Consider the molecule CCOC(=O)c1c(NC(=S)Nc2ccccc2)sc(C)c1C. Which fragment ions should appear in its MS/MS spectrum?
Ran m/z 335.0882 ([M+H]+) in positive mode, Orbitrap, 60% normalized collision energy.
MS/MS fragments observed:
65.0384	3
92.0492	6	C6H6N+
93.0570	4	C6H7N+
94.0648	3	C6H8N+
95.0489	4
99.0260	8
109.0103	4	C6H5S+
110.0182	4	C6H6S+
126.0369	36	C6H8NS+
136.0213	15	C7H6NS+
154.0317	100	C7H8NOS+
167.9933	9	C7H6NS2+
195.9881	37	C8H6NOS2+
255.0581	3
261.0478	8
279.0587	9
